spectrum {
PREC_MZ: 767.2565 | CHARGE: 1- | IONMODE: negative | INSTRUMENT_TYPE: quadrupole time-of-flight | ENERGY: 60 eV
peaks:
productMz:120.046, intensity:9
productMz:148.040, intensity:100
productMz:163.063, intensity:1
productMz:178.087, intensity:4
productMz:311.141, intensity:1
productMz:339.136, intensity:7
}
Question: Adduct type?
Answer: [2M-H]-
Question: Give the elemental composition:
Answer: C20H20N2O6
Question: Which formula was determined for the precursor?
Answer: C40H39N4O12-
Question: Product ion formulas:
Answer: 339.136 C19H19N2O4-; 178.087 C10H12NO2-; 148.040 C8H6NO2-; 120.046 C7H6NO-
Question: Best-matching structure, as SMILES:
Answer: COc1ccc(CNC(=O)CCN2C(=O)COc3ccccc32)cc1C(=O)O
